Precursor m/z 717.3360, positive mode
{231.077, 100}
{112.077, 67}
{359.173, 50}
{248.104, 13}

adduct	[2M+H]+
neutral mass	358.1641
formula	C18H22N4O4
smiles	CCc1nc(COc2ccc(C(=O)NC3CCN(C)C(=O)C3)cc2)no1
instrument	Bruker timsTOF Pro 2
collision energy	40 eV
ccs	259.8
